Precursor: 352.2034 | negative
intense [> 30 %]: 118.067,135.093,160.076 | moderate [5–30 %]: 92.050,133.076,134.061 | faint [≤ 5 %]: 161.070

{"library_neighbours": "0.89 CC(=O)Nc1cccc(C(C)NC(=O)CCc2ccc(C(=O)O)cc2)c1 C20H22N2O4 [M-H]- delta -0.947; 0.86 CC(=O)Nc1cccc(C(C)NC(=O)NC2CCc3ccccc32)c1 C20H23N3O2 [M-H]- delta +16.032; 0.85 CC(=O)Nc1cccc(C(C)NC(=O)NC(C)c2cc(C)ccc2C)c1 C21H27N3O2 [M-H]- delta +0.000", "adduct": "[M-H]-", "neutral_mass": "353.2103", "formula": "C21H27N3O2", "name": "N-{3-[1-({methyl[1-(4-methylphenyl)ethyl]carbamoyl}amino)ethyl]phenyl}acetamide", "smiles": "CC(=O)Nc1cccc(C(C)NC(=O)N(C)C(C)c2ccc(C)cc2)c1", "instrument": "Bruker timsTOF Pro 2", "collision_energy": "60 eV", "ccs": "189.2"}
